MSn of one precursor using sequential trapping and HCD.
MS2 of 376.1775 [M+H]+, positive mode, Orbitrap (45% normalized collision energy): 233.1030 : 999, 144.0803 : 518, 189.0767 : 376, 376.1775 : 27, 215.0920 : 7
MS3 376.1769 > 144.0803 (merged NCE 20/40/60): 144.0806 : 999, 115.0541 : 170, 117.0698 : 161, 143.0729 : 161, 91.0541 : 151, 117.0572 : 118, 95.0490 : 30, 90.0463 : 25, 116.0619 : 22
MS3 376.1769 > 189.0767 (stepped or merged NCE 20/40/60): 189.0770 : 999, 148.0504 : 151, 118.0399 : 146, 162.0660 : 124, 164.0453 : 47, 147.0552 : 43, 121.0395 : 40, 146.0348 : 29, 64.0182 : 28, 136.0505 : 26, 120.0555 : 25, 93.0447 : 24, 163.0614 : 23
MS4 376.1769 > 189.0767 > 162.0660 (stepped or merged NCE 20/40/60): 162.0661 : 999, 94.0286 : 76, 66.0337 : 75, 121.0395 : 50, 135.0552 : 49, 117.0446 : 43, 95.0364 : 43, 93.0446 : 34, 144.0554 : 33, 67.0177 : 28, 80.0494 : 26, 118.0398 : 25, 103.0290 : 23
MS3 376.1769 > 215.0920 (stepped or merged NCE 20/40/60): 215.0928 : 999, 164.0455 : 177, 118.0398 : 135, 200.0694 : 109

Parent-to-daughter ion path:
C21H22N5O2+ -(C11H12N4O2)-> C10H10N+
C21H22N5O2+ -(C12H13NO)-> C9H9N4O+ -(CHN)-> C8H8N3O+
C21H22N5O2+ -(C10H11NO)-> C11H11N4O+
Formula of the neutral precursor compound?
C21H21N5O2
Q: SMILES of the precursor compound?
c1cccc2[nH]cc(CCn3ccc4nc(N5CCOCC5)ncc4c3=O)c12
